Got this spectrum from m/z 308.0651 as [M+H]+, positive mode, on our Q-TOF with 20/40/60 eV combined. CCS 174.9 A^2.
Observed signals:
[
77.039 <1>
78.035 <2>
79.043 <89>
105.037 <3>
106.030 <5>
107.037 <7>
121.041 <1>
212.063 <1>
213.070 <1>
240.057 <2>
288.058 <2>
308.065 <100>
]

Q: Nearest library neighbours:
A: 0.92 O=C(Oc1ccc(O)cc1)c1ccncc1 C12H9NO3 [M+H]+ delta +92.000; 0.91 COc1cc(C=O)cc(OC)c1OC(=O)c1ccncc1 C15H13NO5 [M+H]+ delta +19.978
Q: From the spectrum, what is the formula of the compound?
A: C14H8F3N3O2
Q: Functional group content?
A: benzene ring; pyridine; aryl fluoride
Q: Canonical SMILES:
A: Fc1ccc(OC(F)F)cc1-c1noc(-c2ccncc2)n1
